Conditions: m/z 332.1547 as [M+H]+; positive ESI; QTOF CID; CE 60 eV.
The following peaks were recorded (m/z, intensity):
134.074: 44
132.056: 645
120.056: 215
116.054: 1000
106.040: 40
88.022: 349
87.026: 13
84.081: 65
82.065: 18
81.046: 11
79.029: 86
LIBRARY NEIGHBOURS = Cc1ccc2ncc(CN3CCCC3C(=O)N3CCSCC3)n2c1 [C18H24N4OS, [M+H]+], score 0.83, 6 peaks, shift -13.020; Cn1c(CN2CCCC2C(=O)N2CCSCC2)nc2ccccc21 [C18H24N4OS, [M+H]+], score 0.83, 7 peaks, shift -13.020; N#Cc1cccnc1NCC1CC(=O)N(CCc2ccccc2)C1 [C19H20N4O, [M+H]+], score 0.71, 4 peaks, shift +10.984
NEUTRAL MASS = 331.1467
FORMULA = C16H21N5OS
FRAGMENTS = 132.056 C7H6N3+; 116.054 C5H10NS+; 88.022 C3H6NS+
RDBE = 9
SMILES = O=C(C1CCCN1Cc1cn2cccnc2n1)N1CCSCC1
